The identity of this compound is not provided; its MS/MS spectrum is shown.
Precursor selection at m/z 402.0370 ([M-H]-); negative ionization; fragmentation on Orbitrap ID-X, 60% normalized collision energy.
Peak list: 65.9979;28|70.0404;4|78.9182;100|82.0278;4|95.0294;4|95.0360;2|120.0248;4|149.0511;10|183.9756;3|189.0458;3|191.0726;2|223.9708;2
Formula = C17H15BrFN5O
Smiles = Cc1ccc(NC(=O)c2nnn(Cc3ccc(F)cc3)c2N)c(Br)c1
